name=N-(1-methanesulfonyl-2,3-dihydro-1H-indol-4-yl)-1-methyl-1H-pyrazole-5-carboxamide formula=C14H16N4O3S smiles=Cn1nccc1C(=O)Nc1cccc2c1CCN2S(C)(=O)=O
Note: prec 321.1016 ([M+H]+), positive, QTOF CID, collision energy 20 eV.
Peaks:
Strong (>30%) | 242.116 [C13H14N4O+] 321.102 [C14H17N4O3S+]
Medium (5-30%) | 215.124 241.110 [C13H13N4O+]
Weak (<5%) | 132.068 [C8H8N2+] 159.057 [C9H7N2O+] 160.062 [C9H8N2O+] 183.079 198.077 213.114 [C12H13N4+] 214.123 241.104
CCS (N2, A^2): 165.4
